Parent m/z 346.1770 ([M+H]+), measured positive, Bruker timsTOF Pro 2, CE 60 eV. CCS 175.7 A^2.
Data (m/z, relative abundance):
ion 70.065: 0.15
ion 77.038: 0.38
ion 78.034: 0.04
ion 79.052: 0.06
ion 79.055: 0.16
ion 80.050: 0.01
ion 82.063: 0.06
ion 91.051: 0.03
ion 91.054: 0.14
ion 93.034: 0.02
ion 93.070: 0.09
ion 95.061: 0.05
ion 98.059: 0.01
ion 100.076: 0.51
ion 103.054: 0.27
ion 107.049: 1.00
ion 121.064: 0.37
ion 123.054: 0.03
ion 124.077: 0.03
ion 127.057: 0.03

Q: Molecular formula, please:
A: C18H23N3O4
Q: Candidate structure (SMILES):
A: CCc1noc(C2(NC(=O)CCc3ccccc3O)CCOCC2)n1
